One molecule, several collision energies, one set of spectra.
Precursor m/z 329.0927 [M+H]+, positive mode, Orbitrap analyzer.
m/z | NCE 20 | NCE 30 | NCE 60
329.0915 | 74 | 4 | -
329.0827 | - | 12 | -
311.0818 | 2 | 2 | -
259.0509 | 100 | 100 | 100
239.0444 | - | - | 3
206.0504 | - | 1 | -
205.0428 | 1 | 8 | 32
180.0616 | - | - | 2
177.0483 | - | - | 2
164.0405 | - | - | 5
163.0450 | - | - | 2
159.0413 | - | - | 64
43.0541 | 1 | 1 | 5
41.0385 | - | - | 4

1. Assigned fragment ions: 259.0509 C11H10F3N2S+, 159.0413 C8H6F3+
2. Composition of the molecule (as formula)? C15H15F3N2OS
3. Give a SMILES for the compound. CC(C)C(=O)Nc1ncc(Cc2cccc(C(F)(F)F)c2)s1
